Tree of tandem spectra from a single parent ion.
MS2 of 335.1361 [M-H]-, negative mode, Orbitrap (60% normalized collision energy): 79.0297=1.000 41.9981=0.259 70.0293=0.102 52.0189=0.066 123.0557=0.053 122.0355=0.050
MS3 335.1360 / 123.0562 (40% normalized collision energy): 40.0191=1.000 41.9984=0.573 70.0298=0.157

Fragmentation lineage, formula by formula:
C15H19N4O5-, minus C9H12N2O4 gives C6H7N2O-
Q: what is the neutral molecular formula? C15H20N4O5. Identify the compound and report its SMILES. COCCC(=O)N1CCC(NC(=O)c2cnc(C(=O)O)cn2)CC1.
